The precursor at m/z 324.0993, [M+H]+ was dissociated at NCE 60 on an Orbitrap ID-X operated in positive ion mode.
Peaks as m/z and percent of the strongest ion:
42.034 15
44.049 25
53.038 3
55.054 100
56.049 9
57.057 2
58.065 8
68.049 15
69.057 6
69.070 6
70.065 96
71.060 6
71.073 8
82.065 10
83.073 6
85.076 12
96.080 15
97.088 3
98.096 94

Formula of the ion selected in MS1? C12H17F3N3O2S+. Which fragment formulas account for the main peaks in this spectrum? 98.096 C6H12N+; 70.065 C4H8N+; 55.054 C4H7+. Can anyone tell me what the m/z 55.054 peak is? C4H7+. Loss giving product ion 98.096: C6H5F3N2O2S. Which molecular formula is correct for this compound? C12H16F3N3O2S. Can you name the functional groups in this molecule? tertiary amine; sulfonamide; pyridine; piperidine; trifluoromethyl. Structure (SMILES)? N1(C)CCC(NS(=O)(=O)c2cccnc2C(F)(F)F)CC1. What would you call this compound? N-(1-methylpiperidin-4-yl)-2-(trifluoromethyl)pyridine-3-sulfonamide.
